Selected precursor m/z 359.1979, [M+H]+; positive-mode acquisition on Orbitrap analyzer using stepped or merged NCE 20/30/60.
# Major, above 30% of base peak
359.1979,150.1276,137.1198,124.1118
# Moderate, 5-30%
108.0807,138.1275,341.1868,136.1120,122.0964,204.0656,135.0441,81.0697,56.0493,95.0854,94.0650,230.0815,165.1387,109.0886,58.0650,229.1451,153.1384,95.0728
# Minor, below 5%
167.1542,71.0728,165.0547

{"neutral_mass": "358.1893", "precursor_ion": "C20H27N2O4+", "fragments": "150.1276 C10H16N+; 137.1198 C9H15N+; 124.1118 C8H14N+", "formula": "C20H26N2O4", "rdbe": "9", "groups": "amide, tertiary amine, benzene ring, pyrrolidine", "smiles": "CC(Oc1ccc2c(c1)OCO2)C(=O)N1CC(N2CC3CCCC3C2)C1"}
